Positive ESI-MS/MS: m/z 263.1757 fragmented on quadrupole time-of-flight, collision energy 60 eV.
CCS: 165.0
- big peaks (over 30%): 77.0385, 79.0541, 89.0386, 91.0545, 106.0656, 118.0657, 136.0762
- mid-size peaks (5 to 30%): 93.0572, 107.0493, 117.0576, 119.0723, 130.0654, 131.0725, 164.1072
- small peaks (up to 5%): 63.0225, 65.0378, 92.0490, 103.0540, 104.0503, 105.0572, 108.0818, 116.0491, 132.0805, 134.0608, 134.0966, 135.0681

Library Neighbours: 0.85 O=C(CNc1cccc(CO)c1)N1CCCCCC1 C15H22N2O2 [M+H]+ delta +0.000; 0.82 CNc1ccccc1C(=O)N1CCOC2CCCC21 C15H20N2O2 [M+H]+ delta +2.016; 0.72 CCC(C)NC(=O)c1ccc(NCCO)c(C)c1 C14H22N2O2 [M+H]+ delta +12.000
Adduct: [M+H]+
Neutral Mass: 262.1681
Formula: C15H22N2O2
Groups: amide; alcohol; aniline nitrogen; benzene ring
Smiles: CCN(CC(=O)N(C)C1CC1)c1cccc(CO)c1
